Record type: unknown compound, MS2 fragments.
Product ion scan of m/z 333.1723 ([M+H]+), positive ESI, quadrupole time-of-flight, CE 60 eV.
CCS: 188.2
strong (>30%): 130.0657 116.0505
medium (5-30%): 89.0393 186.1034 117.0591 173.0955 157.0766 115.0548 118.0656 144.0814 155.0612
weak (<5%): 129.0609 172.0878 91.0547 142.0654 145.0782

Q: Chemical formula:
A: C20H20N4O
Q: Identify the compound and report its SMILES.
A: Cc1ccccc1-c1cc(NCc2cccc(C#N)c2)n(CCO)n1
